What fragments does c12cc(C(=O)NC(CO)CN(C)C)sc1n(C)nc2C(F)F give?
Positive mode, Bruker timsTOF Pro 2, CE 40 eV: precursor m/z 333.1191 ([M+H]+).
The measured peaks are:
215.009 ... 100
214.025 ... 36
288.062 ... 34
217.006 ... 6
242.056 ... 5
240.041 ... 3
290.061 ... 3
187.014 ... 3
270.051 ... 3
CCS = 179.9
